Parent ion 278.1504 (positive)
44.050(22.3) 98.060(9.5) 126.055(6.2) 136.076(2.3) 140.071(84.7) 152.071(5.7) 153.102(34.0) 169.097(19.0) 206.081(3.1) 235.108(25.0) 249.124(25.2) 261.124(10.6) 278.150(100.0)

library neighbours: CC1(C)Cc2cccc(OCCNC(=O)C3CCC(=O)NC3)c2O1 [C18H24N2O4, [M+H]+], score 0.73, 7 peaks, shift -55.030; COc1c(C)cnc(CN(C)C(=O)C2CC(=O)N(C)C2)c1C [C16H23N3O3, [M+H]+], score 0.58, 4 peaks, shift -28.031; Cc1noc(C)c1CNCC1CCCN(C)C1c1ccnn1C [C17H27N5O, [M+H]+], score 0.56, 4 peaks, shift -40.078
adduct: [M+H]+
candidate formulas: C14H19N3O3 (+1.7 ppm), C11H20FN3O4 (-2.4 ppm), C12H21F2N3S (+2.5 ppm), C12H24NO4P (-4.2 ppm), C13H24ClNO3 (-4.9 ppm); 6 CHNOPSFCl formulas within 5 ppm
formula: C14H19N3O3
smiles: C(=O)(Nc1ccc(OCCN)cc1)C1CCC(=O)NC1
instrument: Orbitrap ID-X
collision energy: NCE 20%
